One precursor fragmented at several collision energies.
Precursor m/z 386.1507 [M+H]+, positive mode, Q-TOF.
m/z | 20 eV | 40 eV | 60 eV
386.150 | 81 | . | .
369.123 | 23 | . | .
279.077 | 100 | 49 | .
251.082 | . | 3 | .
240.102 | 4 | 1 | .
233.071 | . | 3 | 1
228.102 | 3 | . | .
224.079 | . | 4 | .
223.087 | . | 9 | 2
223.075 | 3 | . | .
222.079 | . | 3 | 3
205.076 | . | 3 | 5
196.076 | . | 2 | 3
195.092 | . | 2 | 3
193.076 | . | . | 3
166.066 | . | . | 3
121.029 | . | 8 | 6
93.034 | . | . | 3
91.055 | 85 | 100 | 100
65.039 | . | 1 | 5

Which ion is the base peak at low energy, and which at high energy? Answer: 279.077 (C16H11N2O3+) and 91.055 (C7H7+), respectively.
{"fragments": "369.123 C23H17N2O3+; 279.077 C16H11N2O3+; 91.055 C7H7+", "formula": "C23H19N3O3", "smiles": "N#Cc1ccccc1NC(=O)COc1cccc(C(=O)NCc2ccccc2)c1"}
